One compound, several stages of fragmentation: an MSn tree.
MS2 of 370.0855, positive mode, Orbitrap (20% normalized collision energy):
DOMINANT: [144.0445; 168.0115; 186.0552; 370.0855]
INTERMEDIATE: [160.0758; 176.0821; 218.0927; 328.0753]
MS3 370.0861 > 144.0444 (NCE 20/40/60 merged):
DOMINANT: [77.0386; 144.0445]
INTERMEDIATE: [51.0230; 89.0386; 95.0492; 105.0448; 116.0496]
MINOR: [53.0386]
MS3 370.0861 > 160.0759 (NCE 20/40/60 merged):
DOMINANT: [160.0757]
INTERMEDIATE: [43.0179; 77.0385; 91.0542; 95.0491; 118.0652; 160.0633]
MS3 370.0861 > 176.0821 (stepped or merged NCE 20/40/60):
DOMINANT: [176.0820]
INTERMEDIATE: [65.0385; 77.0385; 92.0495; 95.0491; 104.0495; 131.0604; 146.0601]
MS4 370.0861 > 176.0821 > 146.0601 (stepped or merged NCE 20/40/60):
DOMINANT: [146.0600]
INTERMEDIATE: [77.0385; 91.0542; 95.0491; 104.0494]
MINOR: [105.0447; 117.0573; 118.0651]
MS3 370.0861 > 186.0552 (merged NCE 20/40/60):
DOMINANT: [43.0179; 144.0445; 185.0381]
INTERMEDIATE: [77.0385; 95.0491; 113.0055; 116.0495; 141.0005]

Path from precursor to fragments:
C18H16N3O4S+ -(C9H10N2O3S)-> C9H6NO+
C18H16N3O4S+ -(C8H6N2O3S)-> C10H10NO+
C18H16N3O4S+ -(C7H8N2O2S)-> C11H8NO2+
1. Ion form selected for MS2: [M+H]+
2. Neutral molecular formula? C18H15N3O4S
3. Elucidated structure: CC(=NNC(=O)c1c(-c2ccccc2)noc1C)c1ccc(C(=O)O)s1
